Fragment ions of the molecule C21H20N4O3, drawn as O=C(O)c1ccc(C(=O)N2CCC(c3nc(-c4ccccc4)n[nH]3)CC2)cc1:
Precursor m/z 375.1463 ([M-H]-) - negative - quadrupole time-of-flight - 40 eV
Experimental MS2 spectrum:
strong (above 30% of base peak): 198.1035 [C12H12N3-], 331.1560 [C20H19N4O-], 210.1038 [C13H12N3-]
medium (5-30%): 120.0448 [C7H6NO-], 183.0808
weak (below 5%): 196.0879 [C12H10N3-], 146.0608 [C9H8NO-]
